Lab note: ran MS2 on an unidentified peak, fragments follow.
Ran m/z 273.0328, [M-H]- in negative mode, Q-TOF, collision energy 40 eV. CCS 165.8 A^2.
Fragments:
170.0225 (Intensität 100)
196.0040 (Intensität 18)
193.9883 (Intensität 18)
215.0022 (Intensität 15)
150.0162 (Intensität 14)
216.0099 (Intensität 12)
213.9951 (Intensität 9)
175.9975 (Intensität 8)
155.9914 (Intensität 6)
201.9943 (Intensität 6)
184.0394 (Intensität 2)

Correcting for [M-H]-, the parent compound comes out at 273.0328 + 1.0073 = 274.0401 Da.
Mass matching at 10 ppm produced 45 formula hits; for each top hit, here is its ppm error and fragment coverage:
C7H15ClN2O5S +3.9 ppm, 96%
C11H9F3N2OS +4.8 ppm, 100%
C9H6N8OS +5.7 ppm, 96%
Annotation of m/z 175.9975 as C9H3FNS- requires C11H9F3N2OS; C9H6N8OS cannot supply it.
Fragment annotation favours C11H9F3N2OS, with a +4.8 ppm error and RDBE of 7.
Explaining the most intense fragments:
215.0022 C9H4F3NS-, loss of C2H4NO
196.0040 C9H4F2NS-, loss of C2H4FNO
193.9883 C9H2F2NS-, loss of C2H6FNO
170.0225 C8H3F3N-, loss of C3H5NOS
150.0162 C8H2F2N-, loss of C3H6FNOS
Q: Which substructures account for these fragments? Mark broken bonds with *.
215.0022 *CSc1ccc(C#N)c(C(F)(F)F)c1
170.0225 *c1ccc(C#N)c(C(F)(F)F)c1
On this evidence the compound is 2-{[4-cyano-3-(trifluoromethyl)phenyl]sulfanyl}-N-methylacetamide (C11H9F3N2OS), SMILES CNC(=O)CSc1ccc(C#N)c(C(F)(F)F)c1.
